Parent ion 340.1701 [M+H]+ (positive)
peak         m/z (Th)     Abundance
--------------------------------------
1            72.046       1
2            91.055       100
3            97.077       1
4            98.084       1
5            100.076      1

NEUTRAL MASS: 339.1617
CANDIDATE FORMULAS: C16H23ClFN5 (+0.7 ppm), C16H25N3O3S (+3.4 ppm), C14H27FNO5P (+5.1 ppm), C10H26N7O2PS (+6.5 ppm), C13H27ClFN5S (-9.3 ppm); 40 CHNOPSFCl formulas within 10 ppm
FORMULA: C16H25N3O3S
FRAGMENTS: 91.055 C7H7+
SMILES: O=S(=O)(Cc1ccccc1)N1CCN(CCC(=O)N(C)C)CC1
INSTRUMENT: Bruker timsTOF Pro 2
COLLISION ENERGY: 60 eV
CCS: 182.1
